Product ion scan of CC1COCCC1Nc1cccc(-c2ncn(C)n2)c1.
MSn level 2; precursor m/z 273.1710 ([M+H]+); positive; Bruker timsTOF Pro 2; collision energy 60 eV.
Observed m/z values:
mz	92.050	117.045	118.053	119.061	131.061	132.069	158.072	175.098
I(rel)	94	45	55	100	73	49	53	56
CCS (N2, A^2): 166.0
